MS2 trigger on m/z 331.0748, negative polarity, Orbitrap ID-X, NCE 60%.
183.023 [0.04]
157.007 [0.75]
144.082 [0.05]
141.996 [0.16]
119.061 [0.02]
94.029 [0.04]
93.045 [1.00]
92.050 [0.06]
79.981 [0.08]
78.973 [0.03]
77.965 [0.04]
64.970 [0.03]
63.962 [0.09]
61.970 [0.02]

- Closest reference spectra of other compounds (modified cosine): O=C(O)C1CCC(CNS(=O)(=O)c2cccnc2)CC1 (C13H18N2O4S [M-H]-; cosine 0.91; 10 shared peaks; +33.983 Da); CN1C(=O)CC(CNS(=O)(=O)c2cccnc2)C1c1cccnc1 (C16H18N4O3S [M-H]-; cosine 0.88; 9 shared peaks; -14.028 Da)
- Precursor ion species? [M-H]-
- Possible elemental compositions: C9H13FN8O3S (+1.6 ppm), C16H16N2O4S (-3.0 ppm), C9H21N2O7PS (+4.1 ppm); 43 CHNOPSFCl formulas within 5 ppm
- Which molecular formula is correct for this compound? C16H16N2O4S
- Count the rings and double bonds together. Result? 10
- Identified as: 3-[(1,2,3,4-tetrahydronaphthalen-2-yl)sulfamoyl]pyridine-2-carboxylic acid
- Give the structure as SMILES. N(C1CCc2ccccc2C1)S(=O)(=O)c1cccnc1C(=O)O
